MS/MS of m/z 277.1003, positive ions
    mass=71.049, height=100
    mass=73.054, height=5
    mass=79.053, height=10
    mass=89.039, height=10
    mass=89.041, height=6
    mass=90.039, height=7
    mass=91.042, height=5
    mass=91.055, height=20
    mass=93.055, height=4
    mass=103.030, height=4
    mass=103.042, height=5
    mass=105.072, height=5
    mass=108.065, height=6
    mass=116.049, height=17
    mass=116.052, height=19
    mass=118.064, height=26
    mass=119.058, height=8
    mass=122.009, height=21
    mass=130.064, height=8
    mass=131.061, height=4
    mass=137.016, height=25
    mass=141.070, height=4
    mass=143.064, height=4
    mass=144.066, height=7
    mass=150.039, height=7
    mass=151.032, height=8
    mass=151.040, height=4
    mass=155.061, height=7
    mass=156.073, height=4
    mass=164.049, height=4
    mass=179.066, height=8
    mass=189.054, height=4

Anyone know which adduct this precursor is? [M+H]+
Proposed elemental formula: C14H16N2O2S
Note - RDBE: 8
Which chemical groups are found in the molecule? amide, nitrile, thiophene
Compound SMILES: C1CCCc2c1sc(NC(=O)C1CCCO1)c2C#N
Which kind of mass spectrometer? Bruker timsTOF Pro 2
Collision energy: 60 eV
Collision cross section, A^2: 162.0
